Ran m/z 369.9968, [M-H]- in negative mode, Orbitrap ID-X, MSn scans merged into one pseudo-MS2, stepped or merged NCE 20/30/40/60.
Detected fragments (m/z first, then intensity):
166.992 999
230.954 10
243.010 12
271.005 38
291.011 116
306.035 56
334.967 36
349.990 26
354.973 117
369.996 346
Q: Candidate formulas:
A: C16H6F5NO2S (+0.4 ppm), C9H15ClN5O3PS2 (-0.5 ppm), C13H5ClF3N5O3 (+2.1 ppm), C11H10ClF3N3O4P (-2.4 ppm), C13H7F6NO3S (-2.7 ppm); 76 CHNOPSFCl formulas within 5 ppm
Q: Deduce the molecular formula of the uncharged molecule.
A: C13H7F6NO3S
Q: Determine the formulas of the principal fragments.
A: 354.973 C12H3F6NO3S-, 334.967 C12H2F5NO3S-
Q: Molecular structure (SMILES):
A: COc1ccc(NS(=O)(=O)c2c(F)c(F)c(F)c(F)c2F)cc1F
Q: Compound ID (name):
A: Batabulin
